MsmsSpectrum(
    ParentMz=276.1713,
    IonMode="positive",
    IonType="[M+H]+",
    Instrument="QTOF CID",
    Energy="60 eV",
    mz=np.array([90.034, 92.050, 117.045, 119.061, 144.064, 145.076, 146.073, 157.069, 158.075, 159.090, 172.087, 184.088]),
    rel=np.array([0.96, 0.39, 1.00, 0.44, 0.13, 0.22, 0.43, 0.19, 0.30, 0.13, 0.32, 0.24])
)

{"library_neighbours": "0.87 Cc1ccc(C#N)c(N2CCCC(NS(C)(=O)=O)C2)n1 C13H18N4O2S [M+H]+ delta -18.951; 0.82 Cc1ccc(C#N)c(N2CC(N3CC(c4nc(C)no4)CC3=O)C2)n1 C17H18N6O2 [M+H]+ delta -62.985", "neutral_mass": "275.1634", "formula": "C15H21N3O2", "fragments": "184.088 C11H10N3+; 172.087 C10H10N3+; 146.073 C8H8N3+; 145.076 C9H9N2+; 119.061 C7H7N2+; 117.045 C7H5N2+; 92.050 C6H6N+; 90.034 C6H4N+", "groups": "methoxy, nitrile, pyridine, morpholine", "smiles": "COCC1CN(c2nc(C)ccc2C#N)CC(C)(C)O1"}
